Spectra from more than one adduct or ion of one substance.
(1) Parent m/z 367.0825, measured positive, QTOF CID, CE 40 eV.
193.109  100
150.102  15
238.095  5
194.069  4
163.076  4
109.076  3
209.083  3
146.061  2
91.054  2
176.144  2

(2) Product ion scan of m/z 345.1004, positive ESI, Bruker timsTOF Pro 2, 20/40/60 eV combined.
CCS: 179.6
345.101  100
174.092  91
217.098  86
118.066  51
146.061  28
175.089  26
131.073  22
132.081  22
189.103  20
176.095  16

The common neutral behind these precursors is 344.0933 from 367.0825 as [M+Na]+, 344.0931 from 345.1004 as [M+H]+.
FORMULA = C18H17ClN2O3
FRAGMENTS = from the [M+H]+ precursor, 217.098 C12H13N2O2+, 174.092 C11H12NO+, 146.061 C9H8NO+, 131.073 C9H9N+, 118.066 C8H8N+
SMILES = c1(OCC(=O)N2CCCc3c(C(N)=O)cccc32)ccccc1Cl
